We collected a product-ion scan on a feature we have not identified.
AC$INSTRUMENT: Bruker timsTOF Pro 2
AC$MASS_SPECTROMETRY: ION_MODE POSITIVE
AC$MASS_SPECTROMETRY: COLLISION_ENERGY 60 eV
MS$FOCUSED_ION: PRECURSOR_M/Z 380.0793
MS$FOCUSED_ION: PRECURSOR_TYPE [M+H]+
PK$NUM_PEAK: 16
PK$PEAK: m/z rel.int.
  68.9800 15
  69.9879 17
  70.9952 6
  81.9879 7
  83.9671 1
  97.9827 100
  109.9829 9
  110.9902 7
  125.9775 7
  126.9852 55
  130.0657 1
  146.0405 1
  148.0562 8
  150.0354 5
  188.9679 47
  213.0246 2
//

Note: [M+H]+ assumed; M = 380.0793 - 1.0073 = 379.0720 Da.
145 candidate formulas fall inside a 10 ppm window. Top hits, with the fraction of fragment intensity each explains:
C18H16ClF2N3S -0.3 ppm, 100%
C8H14ClF4N9S +0.7 ppm, 100%
C15H19F2NO4S2 -0.9 ppm, 100%
C13H13F4N5O2S -1.5 ppm, 100%
C18H18FNO3S2 +2.1 ppm, 100%
Both C18H18FNO3S2 and C18H16ClF2N3S account for the product ions equally. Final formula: C18H18FNO3S2 (+2.1 ppm, RDBE 10).
Fragments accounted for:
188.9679 C6H5O3S2+, loss of C12H14FN
150.0354 C8H5FNO+, loss of C10H14O2S2
148.0562 C9H7FN+, loss of C9H12O3S2
110.9902 C5H3OS+, loss of C13H16FNO2S
Here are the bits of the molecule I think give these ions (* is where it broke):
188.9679 *C(=O)c1ccc(S(C)(=O)=O)s1
110.9902 *C(=O)c1ccc(*)s1
Formula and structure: C18H18FNO3S2; CS(=O)(=O)c1ccc(C(=O)N2CC3(CCCC3)c3cccc(F)c32)s1
